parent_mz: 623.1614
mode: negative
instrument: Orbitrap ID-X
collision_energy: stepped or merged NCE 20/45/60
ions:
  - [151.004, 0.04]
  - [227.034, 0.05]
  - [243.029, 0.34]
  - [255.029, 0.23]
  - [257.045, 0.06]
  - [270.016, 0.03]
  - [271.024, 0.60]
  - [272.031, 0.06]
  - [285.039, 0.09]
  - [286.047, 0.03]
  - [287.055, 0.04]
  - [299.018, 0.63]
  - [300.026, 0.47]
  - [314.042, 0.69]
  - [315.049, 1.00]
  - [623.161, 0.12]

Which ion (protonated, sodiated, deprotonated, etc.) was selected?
[M-H]-
Formula:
C28H32O16
From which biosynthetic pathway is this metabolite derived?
Shikimates and Phenylpropanoids; Flavonoids; Flavonols
What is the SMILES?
COc1cc(-c2oc3cc(O)cc(O)c3c(=O)c2OC2OC(COC3OC(C)C(O)C(O)C3O)C(O)C(O)C2O)ccc1O
It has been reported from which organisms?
Calendula officinalis, Ginkgo biloba, Artemisia capillaris, Nitraria retusa and 43 more
